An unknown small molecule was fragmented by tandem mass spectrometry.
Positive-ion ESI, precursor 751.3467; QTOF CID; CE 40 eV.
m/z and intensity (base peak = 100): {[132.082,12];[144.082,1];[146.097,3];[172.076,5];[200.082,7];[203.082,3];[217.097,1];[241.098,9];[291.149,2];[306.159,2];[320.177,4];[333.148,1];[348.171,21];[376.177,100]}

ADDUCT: [2M+H]+
PRECURSOR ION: C42H43N10O4+
FORMULA: C21H21N5O2
GROUPS: amide, lactam, benzene ring
SMILES: Cc1ccc(-n2nnc(C(=O)Nc3ccc4c(c3)C(=O)N(C)CC4)c2C)cc1
